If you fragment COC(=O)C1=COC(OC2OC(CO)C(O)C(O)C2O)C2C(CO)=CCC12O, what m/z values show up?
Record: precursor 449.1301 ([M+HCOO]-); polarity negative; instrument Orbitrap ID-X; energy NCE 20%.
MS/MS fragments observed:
m/z (Th): 44.998,59.013,71.014,89.024,101.024,113.024,119.035,139.040,143.035,161.045,179.056,223.060,241.071,403.123,449.130
I: 0.430,0.066,0.049,0.154,0.459,0.049,0.077,0.068,0.068,0.046,0.200,0.024,1.000,0.022,0.026
annotation: CHO2-,C2H3O2-,C3H3O2-,C3H5O3-,C4H5O3-,C5H5O3-,C4H7O4-,C7H7O3-,C6H7O4-,C6H9O5-,C6H11O6-,C11H11O5-,C11H13O6-,C17H23O11-,-
